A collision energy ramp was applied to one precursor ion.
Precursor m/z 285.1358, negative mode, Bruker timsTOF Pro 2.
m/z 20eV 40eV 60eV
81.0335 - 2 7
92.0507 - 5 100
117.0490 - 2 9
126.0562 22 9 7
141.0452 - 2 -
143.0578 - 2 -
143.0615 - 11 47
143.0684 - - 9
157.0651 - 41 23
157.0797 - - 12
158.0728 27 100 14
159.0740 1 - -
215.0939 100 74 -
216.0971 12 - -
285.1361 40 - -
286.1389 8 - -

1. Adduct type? [M-H]-
2. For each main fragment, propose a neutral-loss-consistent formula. 215.0939 C11H11N4O-, 158.0728 C9H8N3-, 143.0615 C9H7N2-, 126.0562 C6H8NO2-
3. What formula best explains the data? C15H18N4O2
4. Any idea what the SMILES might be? CCCC(=O)NCC(=O)Nc1ccn(-c2ccccc2)n1
